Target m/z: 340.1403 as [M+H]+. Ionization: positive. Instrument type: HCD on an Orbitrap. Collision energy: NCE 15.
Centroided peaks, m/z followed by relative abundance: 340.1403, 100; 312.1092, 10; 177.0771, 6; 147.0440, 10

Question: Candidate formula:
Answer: C17H17N5O3
Question: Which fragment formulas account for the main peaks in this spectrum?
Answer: 312.1092 C15H14N5O3+; 177.0771 C8H9N4O+; 147.0440 C9H7O2+
Question: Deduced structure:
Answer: CCOc1nccn2c(CNC(=O)c3ccc(C(C)=O)cc3)nnc12
